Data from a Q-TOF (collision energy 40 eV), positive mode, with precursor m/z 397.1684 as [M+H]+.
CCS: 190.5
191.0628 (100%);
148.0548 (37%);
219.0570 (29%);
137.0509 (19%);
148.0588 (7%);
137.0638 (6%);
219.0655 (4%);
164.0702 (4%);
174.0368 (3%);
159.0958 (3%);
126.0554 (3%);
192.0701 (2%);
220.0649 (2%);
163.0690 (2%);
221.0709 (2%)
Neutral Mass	396.1598
Candidate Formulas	C12H24N6O9 (+1.6 ppm), C21H21FN4O3 (+3.4 ppm), C11H19F3N10O3 (+4.4 ppm), C15H28F4O5S (+4.5 ppm), C16H30ClN2O5P (+7.7 ppm); 118 CHNOPSFCl formulas within 10 ppm
Formula	C21H21FN4O3
Fragments	219.0570 C11H8FN2O2+, 191.0628 C10H8FN2O+, 137.0509 C7H6FN2+
Smiles	C(=O)(CCc1nc(-c2ccc(F)cc2)no1)N(C)CC(=O)Nc1ccc(C)cc1
